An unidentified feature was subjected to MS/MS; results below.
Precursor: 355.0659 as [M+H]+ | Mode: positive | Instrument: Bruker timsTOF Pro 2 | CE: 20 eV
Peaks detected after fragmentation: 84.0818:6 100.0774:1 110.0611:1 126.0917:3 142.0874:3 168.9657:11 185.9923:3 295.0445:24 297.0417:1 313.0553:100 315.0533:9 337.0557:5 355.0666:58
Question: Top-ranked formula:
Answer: C15H19BrN2O3
Question: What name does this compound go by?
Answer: 1-acetyl-N-[(2-bromophenyl)methyl]-3-hydroxypiperidine-3-carboxamide
Question: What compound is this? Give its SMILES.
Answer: CC(=O)N1CCCC(O)(C(=O)NCc2ccccc2Br)C1
